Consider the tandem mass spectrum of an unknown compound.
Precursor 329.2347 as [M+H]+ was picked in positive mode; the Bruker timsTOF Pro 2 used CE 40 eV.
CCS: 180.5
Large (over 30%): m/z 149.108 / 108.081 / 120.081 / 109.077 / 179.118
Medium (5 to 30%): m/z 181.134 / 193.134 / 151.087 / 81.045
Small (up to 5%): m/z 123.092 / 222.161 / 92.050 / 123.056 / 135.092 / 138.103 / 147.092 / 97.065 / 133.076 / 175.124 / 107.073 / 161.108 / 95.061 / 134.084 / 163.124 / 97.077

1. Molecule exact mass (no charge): 328.2263
2. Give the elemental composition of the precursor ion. C19H29N4O+
3. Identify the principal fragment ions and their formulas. 179.118 C10H15N2O+, 149.108 C9H13N2+, 120.081 C8H10N+, 109.077 C6H9N2+, 108.081 C7H10N+
4. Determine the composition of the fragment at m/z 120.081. C8H10N+
5. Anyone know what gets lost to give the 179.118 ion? C9H14N2
6. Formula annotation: C19H28N4O
7. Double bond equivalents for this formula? 8
8. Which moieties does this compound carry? secondary amine; pyridine; pyrazole
9. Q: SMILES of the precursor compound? C(NCCc1ccc(C)cn1)C1CCCOC1c1ccnn1CC
